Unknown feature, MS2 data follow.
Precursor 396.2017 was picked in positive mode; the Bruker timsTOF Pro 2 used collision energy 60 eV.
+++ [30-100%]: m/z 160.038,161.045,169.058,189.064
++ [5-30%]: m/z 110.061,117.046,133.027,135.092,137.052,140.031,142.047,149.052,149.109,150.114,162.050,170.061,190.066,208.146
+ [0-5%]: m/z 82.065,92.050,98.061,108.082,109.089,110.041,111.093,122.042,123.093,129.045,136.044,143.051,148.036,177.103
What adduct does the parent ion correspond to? [M+H]+. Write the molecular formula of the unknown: C19H24F3N5O. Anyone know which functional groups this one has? lactam, secondary amine, pyridine, pyrazole, trifluoromethyl. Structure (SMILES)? Cc1nn(C)c(C)c1C1C(CNCc2ncccc2C(F)(F)F)CC(=O)N1C.
